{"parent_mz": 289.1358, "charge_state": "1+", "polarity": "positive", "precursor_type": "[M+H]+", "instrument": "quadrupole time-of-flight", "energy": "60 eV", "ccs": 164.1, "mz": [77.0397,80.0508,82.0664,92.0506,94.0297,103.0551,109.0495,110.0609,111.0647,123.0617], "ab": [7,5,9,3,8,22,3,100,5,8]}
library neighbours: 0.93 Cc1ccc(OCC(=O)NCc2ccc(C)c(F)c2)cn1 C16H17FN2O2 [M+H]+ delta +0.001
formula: C16H17FN2O2
smiles: Cc1ccc(OCC(=O)NC(C)c2ccc(F)cc2)cn1
